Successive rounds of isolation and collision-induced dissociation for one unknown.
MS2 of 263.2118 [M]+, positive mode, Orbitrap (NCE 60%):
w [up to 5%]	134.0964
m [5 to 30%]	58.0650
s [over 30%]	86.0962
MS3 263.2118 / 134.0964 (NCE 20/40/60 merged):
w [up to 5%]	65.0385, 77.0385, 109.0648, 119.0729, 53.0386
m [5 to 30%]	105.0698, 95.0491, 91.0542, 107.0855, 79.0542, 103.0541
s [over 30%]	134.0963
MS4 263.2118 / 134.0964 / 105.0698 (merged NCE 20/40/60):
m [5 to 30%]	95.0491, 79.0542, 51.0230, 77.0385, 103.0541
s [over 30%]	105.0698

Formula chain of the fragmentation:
C16H27N2O+, minus C7H15NO gives C9H12N+, minus CH3N gives C8H9+
Question: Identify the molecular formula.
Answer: C16H27N2O+
Question: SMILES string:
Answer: c1ccc(C)c(NC(=O)C[N+](CC)(CC)CC)c1C
